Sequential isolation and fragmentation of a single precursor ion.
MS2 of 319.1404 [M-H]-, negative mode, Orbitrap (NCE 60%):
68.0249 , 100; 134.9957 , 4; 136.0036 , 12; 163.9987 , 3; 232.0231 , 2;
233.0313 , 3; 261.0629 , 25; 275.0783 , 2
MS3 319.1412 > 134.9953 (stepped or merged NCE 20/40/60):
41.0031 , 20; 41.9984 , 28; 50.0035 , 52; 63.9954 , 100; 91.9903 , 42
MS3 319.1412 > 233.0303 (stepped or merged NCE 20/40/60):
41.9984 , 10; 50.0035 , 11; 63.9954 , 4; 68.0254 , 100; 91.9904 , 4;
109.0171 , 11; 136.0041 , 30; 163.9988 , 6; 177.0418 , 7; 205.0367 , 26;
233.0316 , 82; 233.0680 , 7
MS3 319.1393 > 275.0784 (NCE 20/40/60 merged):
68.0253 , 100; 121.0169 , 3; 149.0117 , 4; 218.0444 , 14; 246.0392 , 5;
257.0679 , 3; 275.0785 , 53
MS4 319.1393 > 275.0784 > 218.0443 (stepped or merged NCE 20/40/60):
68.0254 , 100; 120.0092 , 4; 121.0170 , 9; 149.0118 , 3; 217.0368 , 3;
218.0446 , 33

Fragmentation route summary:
C15H19N4O4- -(C3H8)-> C12H11N4O4-
Formula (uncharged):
C15H20N4O4
Q: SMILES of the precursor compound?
n1cn(NC(=O)c2cc(OCC)c(OCC)c(OCC)c2)cn1
